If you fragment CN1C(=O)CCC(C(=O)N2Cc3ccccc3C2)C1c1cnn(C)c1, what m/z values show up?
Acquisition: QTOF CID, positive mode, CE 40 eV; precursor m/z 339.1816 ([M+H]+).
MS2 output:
high (above 30% of base peak)	121.0768 [C7H9N2+] / 124.0879 [C6H10N3+] / 135.0563 [C7H7N2O+] / 147.0561 [C8H7N2O+] / 178.0983 [C9H12N3O+] / 189.0668 [C10H9N2O2+] / 192.1141 [C10H14N3O+] / 220.1087 [C11H14N3O2+]
mid (5-30%)	95.0614 [C5H7N2+] / 119.0615 [C7H7N2+] / 133.0770 [C8H9N2+] / 135.0926 [C8H11N2+] / 149.0715 [C8H9N2O+] / 150.1033 [C8H12N3+] / 161.0717 [C9H9N2O+] / 163.0870 [C9H11N2O+]
low (below 5%)	94.0658 [C6H8N+] / 110.0608 [C6H8NO+] / 118.0655 [C8H8N+] / 164.1196 [C9H14N3+]
CCS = 182.4
